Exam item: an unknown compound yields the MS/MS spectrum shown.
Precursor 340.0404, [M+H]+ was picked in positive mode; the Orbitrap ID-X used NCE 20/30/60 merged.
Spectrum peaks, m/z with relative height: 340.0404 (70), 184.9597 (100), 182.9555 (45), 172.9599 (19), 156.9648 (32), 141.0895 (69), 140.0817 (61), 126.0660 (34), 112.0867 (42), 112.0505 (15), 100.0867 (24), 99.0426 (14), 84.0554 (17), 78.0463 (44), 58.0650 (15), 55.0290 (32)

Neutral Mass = 339.0331
Precursor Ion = C12H15BrN5O2+
Fragments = 184.9597 C7H6BrO+, 172.9599 C6H6BrO+, 156.9648 C6H6Br+, 78.0463 C6H6+
Formula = C12H14BrN5O2
Rdbe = 8
Groups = amide; benzene ring; aryl bromide
Smiles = CCCn1nnnc1NC(=O)COc1ccc(Br)cc1
